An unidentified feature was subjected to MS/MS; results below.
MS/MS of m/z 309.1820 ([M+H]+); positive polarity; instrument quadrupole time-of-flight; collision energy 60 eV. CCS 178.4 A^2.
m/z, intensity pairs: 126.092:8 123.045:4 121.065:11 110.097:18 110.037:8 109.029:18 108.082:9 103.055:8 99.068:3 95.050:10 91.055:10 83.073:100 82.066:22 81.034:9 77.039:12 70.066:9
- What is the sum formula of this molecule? C16H24N2O4
- Give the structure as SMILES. CCOc1ccc(OCC(O)CN2CCCC2C(N)=O)cc1
